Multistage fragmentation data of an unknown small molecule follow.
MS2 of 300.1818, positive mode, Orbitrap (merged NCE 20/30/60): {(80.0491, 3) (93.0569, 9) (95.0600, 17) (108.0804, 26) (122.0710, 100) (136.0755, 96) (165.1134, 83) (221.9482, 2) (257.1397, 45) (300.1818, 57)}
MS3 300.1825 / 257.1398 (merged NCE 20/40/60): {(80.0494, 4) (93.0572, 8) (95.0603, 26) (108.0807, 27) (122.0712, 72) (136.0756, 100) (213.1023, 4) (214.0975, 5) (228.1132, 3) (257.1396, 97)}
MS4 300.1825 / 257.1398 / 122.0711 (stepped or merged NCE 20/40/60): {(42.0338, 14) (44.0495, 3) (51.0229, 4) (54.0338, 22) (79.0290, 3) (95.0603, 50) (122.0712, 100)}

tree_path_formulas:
C16H22N5O+, minus C2H5N gives C14H17N4O+, minus C8H9NO gives C6H8N3+
adduct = [M+H]+
formula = C16H21N5O
smiles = c1(=O)[nH]c(C)cc(C)c1CNc1ncnc2c1CN(C)CC2
